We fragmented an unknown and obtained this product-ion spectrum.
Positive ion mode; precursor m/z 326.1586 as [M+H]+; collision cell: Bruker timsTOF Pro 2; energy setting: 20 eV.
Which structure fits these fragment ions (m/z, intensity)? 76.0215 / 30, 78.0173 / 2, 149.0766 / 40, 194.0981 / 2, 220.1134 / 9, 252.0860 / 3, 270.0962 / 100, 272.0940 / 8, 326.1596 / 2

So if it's [M+H]+, the molecule itself is 326.1586 - 1.0073 = 325.1513 Da.
Elemental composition C17H24FNO2S (+0.4 ppm, RDBE 6), picked from 31 formulas within 10 ppm.
Peak-by-peak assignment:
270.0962 C13H17FNO2S+, loss of butene (C4H8)
252.0860 C13H15FNOS+, loss of C4H10O
220.1134 C13H15FNO+, loss of C4H10OS
149.0766 C10H10F+, loss of C7H15NO2S
76.0215 C2H6NS+, loss of C15H19FO2
Q: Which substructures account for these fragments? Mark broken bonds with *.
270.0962 *S(=O)CCNC(=O)C1(c2cccc(F)c2)CCC1
220.1134 *CCNC(=O)C1(c2cccc(F)c2)CCC1
149.0766 *C1(c2cccc(F)c2)CCC1
With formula C17H24FNO2S, the structure that explains the spectrum is CC(C)(C)S(=O)CCNC(=O)C1(c2cccc(F)c2)CCC1.
